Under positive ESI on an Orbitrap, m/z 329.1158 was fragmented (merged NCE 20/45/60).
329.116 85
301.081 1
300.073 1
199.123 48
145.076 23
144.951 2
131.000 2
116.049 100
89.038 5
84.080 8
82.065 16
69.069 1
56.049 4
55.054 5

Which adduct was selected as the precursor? [M+H]+. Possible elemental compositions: C9H18ClF5N4O (-1.2 ppm), C17H17ClN4O (-1.7 ppm), C14H26ClFOS2 (-3.8 ppm), C22H16O3 (-4.3 ppm); 34 CHNOPSFCl formulas within 5 ppm. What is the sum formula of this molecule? C17H17ClN4O. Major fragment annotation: 199.123 C13H15N2+, 145.076 C9H9N2+, 116.049 C8H6N+, 89.038 C7H5+, 84.080 C5H10N+, 82.065 C5H8N+, 56.049 C3H6N+, 55.054 C4H7+. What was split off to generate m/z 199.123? C4H3ClN2O. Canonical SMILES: N#Cc1cccc(CN2CCC(Oc3ncc(Cl)cn3)CC2)c1.
